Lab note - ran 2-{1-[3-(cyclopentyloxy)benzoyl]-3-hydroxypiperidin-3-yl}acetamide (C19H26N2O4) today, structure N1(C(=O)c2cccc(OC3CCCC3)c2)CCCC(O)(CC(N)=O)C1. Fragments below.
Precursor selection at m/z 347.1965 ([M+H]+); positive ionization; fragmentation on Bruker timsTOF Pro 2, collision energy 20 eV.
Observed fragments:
82.065 5 C5H8N+
96.081 6 C6H10N+
121.029 5 C7H5O2+
141.103 59 C7H13N2O+
189.092 60 C12H13O2+
244.097 6 C14H14NO3+
261.124 12 C14H17N2O3+
279.133 3 C14H19N2O4+
312.159 38 C19H22NO3+
329.186 46 C19H25N2O3+
347.197 100 C19H27N2O4+
CCS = 189.5
